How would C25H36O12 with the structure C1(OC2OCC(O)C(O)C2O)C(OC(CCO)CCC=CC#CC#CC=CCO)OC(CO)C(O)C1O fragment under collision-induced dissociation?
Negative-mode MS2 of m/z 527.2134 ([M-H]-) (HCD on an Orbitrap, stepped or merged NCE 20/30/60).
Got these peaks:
| mass/charge | I(rel) [%] |
| :-: | :-: |
| 149.0447 | 100 |
| 191.0550 | 78 |
| 59.0132 | 55 |
| 233.0655 | 54 |
| 89.0238 | 42 |
| 131.0342 | 35 |
| 71.0132 | 26 |
| 101.0237 | 16 |
